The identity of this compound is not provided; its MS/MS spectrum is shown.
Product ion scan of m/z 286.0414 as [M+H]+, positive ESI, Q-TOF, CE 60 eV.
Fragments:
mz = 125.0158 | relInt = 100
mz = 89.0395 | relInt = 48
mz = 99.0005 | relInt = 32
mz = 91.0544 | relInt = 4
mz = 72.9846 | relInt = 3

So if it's [M+H]+, the molecule itself is 286.0414 - 1.0073 = 285.0341 Da.
There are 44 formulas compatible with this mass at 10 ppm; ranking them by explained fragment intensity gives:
C9H6ClF2N7 0.0 ppm, 100%
C11H9ClF5N -0.9 ppm, 100%
C11H12ClN3O2S +0.9 ppm, 100%
C19H8ClN -1.4 ppm, 100%
C17H7N3S -6.8 ppm, 100%
Although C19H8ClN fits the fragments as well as C11H12ClN3O2S does, the formula is C11H12ClN3O2S (+0.9 ppm, RDBE 7).
Assign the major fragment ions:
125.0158 C7H6Cl+, loss of C4H7N3O2S; chlorobenzyl
91.0544 C7H7+, loss of C4H6ClN3O2S; benzyl/tropylium
89.0395 C7H5+, loss of C4H8ClN3O2S
The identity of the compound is Clc1cccc(OC)c1Cn1cnnc1S(C)=O, formula C11H12ClN3O2S.
